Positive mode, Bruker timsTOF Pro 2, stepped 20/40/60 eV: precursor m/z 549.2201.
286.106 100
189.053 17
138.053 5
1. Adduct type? [2M+Na]+
2. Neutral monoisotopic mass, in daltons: 263.1158
3. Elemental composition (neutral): C14H17NO4
4. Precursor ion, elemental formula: C28H34N2NaO8+
5. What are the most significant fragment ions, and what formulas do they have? 286.106 C14H17NNaO4+, 138.053 C5H9NNaO2+
6. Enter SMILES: COc1ccccc1CC(=O)N(CC(=O)O)C1CC1
